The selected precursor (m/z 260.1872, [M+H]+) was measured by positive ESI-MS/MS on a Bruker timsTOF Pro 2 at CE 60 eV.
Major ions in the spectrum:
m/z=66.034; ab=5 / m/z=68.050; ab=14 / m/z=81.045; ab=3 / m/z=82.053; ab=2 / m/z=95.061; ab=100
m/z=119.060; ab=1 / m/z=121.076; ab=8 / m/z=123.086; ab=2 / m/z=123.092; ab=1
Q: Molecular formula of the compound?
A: C14H21N5
Q: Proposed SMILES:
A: Cc1n[nH]cc1CN(C)CC1CCc2nccn2C1
